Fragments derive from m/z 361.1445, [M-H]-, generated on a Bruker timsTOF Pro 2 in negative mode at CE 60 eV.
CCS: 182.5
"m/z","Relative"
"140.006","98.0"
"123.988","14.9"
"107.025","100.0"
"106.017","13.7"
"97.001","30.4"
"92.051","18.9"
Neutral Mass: 362.1525
Precursor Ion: C16H21N6O2S-
Fragments: 123.988 C5H2NOS-, 97.001 C4H3NS-, 92.051 C6H6N-
Formula: C16H22N6O2S
Rdbe: 9
Groups: amide; tertiary amine; piperidine; thiophene
Smiles: C(N)(=O)c1ccsc1NC(=O)C(C)N1CCC(Cn2ccnn2)CC1
